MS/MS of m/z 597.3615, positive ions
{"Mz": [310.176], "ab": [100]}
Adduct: [2M+Na]+
Neutral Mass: 287.1858
Formula: C14H21N7
Precursor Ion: C28H42N14Na+
Fragments: 310.176 C14H21N7Na+
Instrument: Bruker timsTOF Pro 2
Collision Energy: 20 eV
Ccs: 235.6
